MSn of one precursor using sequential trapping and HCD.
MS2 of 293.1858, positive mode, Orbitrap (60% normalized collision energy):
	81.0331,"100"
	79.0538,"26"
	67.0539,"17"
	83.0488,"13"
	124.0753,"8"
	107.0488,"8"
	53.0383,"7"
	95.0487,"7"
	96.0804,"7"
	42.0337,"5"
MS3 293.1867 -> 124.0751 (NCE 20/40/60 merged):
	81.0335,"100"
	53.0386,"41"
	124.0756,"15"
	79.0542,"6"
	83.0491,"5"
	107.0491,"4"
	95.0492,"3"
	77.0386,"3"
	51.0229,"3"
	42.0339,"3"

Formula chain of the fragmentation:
C16H25N2O3+ -(C9H15NO2)-> C7H10NO+
Precursor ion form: [M+H]+. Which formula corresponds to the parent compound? C16H24N2O3. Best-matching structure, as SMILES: O=C(NCCC1CCCCC1O)NC1CC1c1ccco1.
